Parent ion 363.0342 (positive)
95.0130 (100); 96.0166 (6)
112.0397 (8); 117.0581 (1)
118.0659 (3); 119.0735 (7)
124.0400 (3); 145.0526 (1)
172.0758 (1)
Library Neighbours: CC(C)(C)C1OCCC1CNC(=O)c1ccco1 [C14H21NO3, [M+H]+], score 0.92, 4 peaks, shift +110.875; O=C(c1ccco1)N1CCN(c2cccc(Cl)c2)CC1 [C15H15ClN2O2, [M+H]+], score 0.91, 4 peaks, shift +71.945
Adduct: [M+H]+
Formula: C16H15BrN2O3
Smiles: O=C(NCCC(=O)N1CCc2ccc(Br)cc21)c1ccco1
Instrument: Bruker timsTOF Pro 2
Collision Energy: 60 eV
Ccs: 176.7
